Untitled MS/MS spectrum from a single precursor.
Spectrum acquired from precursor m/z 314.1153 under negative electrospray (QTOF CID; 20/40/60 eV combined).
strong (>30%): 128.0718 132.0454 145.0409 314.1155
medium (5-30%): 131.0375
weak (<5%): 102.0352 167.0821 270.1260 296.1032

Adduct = [M-H]-
Formula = C16H17N3O4
Smiles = c1(=O)c2ccccc2cnn1CC(=O)N1CCCCC1C(=O)O
